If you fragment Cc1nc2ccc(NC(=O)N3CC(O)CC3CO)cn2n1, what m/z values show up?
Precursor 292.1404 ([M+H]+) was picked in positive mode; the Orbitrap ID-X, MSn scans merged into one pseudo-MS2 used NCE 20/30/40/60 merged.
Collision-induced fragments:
SMALL (below 5%) | 55.0542 76.0182 82.0650 100.0756
MEDIUM (5-30%) | 52.0182 79.0291 82.0287 106.0400 107.0240 118.0862 119.0241 134.0349 137.0346 292.1408
LARGE (above 30% of base peak) | 175.0615
